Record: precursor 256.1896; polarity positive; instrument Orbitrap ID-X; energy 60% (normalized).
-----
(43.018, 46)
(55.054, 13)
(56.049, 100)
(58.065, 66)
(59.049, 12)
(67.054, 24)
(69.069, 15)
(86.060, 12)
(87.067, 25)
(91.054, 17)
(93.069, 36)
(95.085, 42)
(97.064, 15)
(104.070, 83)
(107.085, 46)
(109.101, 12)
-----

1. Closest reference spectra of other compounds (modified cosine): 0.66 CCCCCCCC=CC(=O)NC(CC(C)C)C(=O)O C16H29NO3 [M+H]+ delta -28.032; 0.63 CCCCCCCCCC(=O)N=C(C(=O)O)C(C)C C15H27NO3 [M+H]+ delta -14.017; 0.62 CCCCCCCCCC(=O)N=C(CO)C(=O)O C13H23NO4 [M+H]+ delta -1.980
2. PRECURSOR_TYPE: [M+H]+
3. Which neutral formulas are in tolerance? C7H22FN7O2 (+1.7 ppm), C14H25NO3 (-4.4 ppm)
4. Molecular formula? C14H25NO3
5. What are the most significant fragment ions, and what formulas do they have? 107.085 C8H11+; 104.070 C4H10NO2+; 58.065 C3H8N+; 56.049 C3H6N+; 43.018 C2H3O+
6. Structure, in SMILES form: C=C(C)C1CCC(C)(O)C([N+]2([O-])CCOCC2)C1
